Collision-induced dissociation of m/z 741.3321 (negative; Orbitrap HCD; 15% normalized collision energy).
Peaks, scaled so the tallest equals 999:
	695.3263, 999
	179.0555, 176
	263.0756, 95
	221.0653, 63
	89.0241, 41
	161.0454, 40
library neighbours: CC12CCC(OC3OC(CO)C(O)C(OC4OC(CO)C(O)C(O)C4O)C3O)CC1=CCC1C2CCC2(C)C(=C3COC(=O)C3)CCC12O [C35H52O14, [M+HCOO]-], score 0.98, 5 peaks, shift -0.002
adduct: [M+HCOO]-
formula: C35H52O14
fragments: 695.3263 C35H51O14-, 263.0756 C10H15O8-, 179.0555 C6H11O6-
class: Steroidal glycosides
groups: lactone; alcohol; glycoside; steroid-type tetracycle
name: Xysmalorin
smiles: C1(O)C(O)C(CO)OC(OC2CCC3(C)C(=CCC4C3CCC3(C)C(C5=CC(=O)OC5)CCC43O)C2)C1OC1OC(CO)C(O)C(O)C1O
